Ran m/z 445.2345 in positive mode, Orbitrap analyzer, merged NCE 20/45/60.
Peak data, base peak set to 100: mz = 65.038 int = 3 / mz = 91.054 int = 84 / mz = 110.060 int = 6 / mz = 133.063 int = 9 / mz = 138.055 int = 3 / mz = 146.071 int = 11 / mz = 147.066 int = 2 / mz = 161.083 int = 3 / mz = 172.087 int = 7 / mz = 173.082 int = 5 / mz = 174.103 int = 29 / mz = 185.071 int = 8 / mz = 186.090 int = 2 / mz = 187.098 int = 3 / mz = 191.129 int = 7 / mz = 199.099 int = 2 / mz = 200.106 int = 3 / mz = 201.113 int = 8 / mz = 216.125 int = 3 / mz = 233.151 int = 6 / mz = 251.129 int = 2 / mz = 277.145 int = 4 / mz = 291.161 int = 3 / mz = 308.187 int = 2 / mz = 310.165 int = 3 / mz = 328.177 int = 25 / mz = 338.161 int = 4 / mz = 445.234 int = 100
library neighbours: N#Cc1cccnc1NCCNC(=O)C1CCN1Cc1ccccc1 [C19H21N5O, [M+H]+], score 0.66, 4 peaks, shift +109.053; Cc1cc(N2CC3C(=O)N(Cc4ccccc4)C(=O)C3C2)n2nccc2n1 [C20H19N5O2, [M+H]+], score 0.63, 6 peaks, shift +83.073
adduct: [M+H]+
candidate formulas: C25H28N6O2 (-0.3 ppm), C23H41O2PS2 (-3.0 ppm), C19H38FO8P (-3.6 ppm), C20H36F3O5P (+4.5 ppm); 69 CHNOPSFCl formulas within 5 ppm
formula: C25H28N6O2
fragments: 328.177 C17H22N5O2+; 174.103 C10H12N3+; 146.071 C8H8N3+; 133.063 C7H7N3+; 91.054 C7H7+
diagnostic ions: 91.054 = benzyl/tropylium
smiles: Cc1noc(C)c1CC(=O)N1CCCC2(C1)Nc1cccnc1N=C2NCc1ccccc1
